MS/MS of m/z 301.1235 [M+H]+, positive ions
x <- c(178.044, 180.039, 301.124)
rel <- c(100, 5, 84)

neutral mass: 300.1157
candidate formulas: C14H16N6S (+1.7 ppm), C10H24N2O4S2 (-5.1 ppm), C11H14F2N6O2 (+5.3 ppm), C11H22F2N2OS2 (+6.9 ppm); 41 CHNOPSFCl formulas within 10 ppm
formula: C14H16N6S
smiles: Cc1cc(NCc2csc(-c3ccn(C)n3)n2)nc(C)n1
name: 2,6-dimethyl-N-{[2-(1-methyl-1H-pyrazol-3-yl)-1,3-thiazol-4-yl]methyl}pyrimidin-4-amine
instrument: Bruker timsTOF Pro 2
collision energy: 20 eV
ccs: 174.3
